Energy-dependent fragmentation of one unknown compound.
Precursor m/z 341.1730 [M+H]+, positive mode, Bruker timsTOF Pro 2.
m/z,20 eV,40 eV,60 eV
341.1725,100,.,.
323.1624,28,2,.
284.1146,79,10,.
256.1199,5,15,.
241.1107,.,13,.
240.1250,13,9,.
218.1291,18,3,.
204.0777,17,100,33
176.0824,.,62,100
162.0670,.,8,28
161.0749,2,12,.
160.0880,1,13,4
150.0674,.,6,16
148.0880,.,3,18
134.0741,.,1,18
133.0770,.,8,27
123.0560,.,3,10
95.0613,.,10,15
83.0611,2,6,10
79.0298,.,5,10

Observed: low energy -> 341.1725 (C17H21N6O2+) base peak; high energy -> 176.0824 (C9H10N3O+) base peak.
Q: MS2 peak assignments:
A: 323.1624 C17H19N6O+; 284.1146 C14H14N5O2+; 256.1199 C13H14N5O+; 241.1107 C13H13N4O+; 240.1250 C13H14N5+; 218.1291 C12H16N3O+; 204.0777 C10H10N3O2+; 176.0824 C9H10N3O+
Q: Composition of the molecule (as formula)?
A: C17H20N6O2
Q: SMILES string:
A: Cn1ccnc1C1C(NC(=O)c2ccncn2)CCC(=O)N1C1CC1
